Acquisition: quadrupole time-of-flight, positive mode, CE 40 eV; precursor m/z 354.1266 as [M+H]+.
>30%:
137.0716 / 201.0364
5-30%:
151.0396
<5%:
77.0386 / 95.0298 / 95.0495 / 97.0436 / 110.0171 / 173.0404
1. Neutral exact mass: 353.1187
2. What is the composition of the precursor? C16H18F2N3O4+
3. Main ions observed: 201.0364 C9H7F2O3+; 173.0404 C8H7F2O2+
4. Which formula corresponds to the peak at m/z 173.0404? C8H7F2O2+
5. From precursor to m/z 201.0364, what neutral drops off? C7H11N3O
6. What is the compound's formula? C16H17F2N3O4
7. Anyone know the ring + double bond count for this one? 9
8. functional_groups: amide; methoxy; benzene ring; pyrazole
9. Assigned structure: COc1ccc(C(=O)NCc2cc3n(n2)CCCO3)cc1OC(F)F
10. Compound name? 3-(difluoromethoxy)-4-methoxy-N-({5H,6H,7H-pyrazolo[3,2-b][1,3]oxazin-2-yl}methyl)benzamide
